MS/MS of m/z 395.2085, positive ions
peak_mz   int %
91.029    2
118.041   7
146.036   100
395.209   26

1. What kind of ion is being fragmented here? [M+H]+
2. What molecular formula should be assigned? C22H26N4O3
3. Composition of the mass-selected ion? C22H27N4O3+
4. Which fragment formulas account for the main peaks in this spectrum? 146.036 C7H4N3O+, 118.041 C6H4N3+
5. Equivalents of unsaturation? 12
6. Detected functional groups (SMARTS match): amide, methoxy, benzene ring, piperidine, pyrazole, pyrimidine
7. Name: 4-[2-(3,5-dimethoxyphenyl)ethyl]-1-{pyrazolo[1,5-a]pyrimidine-3-carbonyl}piperidine
8. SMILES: COc1cc(CCC2CCN(C(=O)c3cnn4cccnc34)CC2)cc(OC)c1
9. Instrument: Bruker timsTOF Pro 2
10. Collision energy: stepped 20/40/60 eV
11. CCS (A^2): 196.2
